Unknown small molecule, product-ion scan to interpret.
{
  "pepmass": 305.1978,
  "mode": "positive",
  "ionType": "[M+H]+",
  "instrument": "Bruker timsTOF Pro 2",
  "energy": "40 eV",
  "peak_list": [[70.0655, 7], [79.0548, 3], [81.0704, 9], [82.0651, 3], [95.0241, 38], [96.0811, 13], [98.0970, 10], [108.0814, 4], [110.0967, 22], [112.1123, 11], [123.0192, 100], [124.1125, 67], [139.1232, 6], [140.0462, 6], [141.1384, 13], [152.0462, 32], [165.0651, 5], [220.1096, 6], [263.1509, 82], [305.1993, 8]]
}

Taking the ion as [M+H]+, the neutral mass is 305.1978 - 1.0073 = 304.1905 Da.
12 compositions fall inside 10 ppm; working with C16H24N4O2 (+2.0 ppm; RDBE 7).
Top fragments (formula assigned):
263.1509 C13H19N4O2+, loss of propene (C3H6)
152.0462 C6H6N3O2+, loss of C10H19N
124.1125 C8H14N+, loss of C8H11N3O2
123.0192 C5H3N2O2+, loss of C11H22N2
110.0967 C7H12N+, loss of C9H13N3O2
96.0811 C6H10N+, loss of C10H15N3O2
95.0241 C4H3N2O+, loss of C12H22N2O
Matched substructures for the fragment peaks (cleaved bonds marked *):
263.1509 *Oc1cnc(C(=O)N2CCC3(CCN(C)C3)C2)cn1
124.1125 *CCC1(C*)CCN(C)C1
123.0192 *Oc1cnc(C(*)=O)cn1
95.0241 *Oc1cnc(*)cn1
Taken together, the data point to CC(C)Oc1cnc(C(=O)N2CCC3(CCN(C)C3)C2)cn1 (C16H24N4O2).
